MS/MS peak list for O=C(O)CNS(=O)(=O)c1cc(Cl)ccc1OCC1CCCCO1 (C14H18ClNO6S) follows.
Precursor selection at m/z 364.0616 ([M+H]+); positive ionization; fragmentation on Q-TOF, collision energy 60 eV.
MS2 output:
  [66.0467 3] "C5H6+"
  [72.9847 4]
  [77.0391 22] "C6H5+"
  [79.0548 100] "C6H7+"
  [81.0703 84] "C6H9+"
  [99.0002 29] "C5H4Cl+"
  [99.0810 2] "C6H11O+"
  [114.9948 32]
  [126.9947 11] "C6H4ClO+"
  [131.0495 2] "C9H7O+"
  [142.9896 52]
  [146.9656 3] "C5H4ClOS+"
  [165.0107 11] "C9H6ClO+"
Ion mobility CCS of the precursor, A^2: 176.9
